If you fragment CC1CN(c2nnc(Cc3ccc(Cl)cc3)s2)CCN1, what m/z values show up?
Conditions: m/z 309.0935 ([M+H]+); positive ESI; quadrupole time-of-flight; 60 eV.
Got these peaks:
89.039:7[C7H5+] 97.077:4[C5H9N2+] 99.000:4[C3H3N2S+] 116.051:4 123.001:2[C5H3N2S+] 125.016:100[C5H5N2S+] 150.012:10[C6H4N3S+]
CCS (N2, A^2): 174.3
